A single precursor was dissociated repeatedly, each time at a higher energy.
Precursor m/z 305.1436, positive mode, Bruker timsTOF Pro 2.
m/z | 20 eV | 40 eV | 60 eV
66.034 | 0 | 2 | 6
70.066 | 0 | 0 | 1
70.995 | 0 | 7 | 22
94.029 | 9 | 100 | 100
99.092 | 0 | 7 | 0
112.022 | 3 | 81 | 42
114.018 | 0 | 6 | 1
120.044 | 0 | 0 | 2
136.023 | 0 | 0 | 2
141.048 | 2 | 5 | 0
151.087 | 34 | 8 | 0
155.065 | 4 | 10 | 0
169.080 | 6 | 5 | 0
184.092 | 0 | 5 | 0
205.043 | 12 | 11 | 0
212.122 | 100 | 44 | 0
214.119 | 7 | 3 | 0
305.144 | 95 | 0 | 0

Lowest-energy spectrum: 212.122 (C10H18N3S+) on top. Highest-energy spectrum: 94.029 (C5H4NO+) on top.
By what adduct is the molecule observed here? [M+H]+
Formula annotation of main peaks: 212.122 C10H18N3S+; 205.043 C10H9N2OS+; 151.087 C8H11N2O+; 112.022 C5H6NS+; 94.029 C5H4NO+
MolecularFormula: C15H20N4OS
SMILES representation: Cc1nc(CN2CCCN(C(=O)c3cc[nH]c3)CC2)cs1
